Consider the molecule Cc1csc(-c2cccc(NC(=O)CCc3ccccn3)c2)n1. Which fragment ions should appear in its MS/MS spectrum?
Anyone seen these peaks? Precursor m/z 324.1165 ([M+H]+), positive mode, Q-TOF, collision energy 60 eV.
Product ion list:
peak_mz = np.array([77.0394,78.0345,79.0550,106.0657,117.0579,134.0604])
intensity = np.array([2.7,26.5,2.0,100.0,2.8,10.3])
